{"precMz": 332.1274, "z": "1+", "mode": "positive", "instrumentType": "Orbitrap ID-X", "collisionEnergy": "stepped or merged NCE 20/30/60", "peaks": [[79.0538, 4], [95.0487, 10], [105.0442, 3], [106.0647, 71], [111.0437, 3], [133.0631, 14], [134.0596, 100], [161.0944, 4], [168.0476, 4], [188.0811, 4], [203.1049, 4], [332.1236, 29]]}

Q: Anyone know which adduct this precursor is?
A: [M+H]+
Q: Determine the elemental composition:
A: C21H17NO3
Q: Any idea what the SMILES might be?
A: c1(N(C)C(=O)Oc2ccc(C(=O)c3ccccc3)cc2)ccccc1
